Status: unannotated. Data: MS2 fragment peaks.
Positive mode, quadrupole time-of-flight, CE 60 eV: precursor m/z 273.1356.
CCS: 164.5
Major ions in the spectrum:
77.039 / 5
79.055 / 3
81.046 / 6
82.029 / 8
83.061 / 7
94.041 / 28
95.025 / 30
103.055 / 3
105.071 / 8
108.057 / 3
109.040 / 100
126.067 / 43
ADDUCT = [M+H]+
FORMULA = C14H16N4O2
SMILES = COc1nccc(NC(=O)NC(C)c2ccccc2)n1
NAME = 3-(2-methoxypyrimidin-4-yl)-1-[(1R)-1-phenylethyl]urea
